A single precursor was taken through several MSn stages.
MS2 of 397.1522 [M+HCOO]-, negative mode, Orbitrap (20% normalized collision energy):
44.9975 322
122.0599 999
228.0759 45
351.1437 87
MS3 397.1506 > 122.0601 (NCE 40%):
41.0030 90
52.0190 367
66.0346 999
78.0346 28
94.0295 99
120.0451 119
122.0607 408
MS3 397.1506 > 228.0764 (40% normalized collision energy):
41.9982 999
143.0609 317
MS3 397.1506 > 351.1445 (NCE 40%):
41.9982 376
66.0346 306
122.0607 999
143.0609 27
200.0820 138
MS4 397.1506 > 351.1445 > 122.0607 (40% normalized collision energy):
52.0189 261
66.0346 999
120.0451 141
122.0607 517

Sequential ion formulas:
C20H21N4O5- -(C8H11NO3)-> C12H10N3O2-
C20H21N4O5- -(CH2O2)-> C19H19N4O3- -(C12H11N3O2)-> C7H8NO-
1. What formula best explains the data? C19H20N4O3
2. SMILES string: n1cccn1-c1ccc(C(O)CNC(=O)c2noc3c2CCCC3)cc1
